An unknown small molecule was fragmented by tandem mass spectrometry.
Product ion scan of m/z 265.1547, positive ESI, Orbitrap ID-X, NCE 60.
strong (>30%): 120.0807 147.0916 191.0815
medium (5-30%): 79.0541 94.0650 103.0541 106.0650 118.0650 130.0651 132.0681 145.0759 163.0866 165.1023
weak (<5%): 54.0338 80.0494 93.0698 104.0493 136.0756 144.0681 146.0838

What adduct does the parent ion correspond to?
[M+H]+
Fragment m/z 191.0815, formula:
C10H11N2O2+
Determine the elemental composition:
C14H20N2O3
Rings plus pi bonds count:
6
Proposed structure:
CC(C)(C)OC(=O)N1CCc2nc(CO)ccc2C1
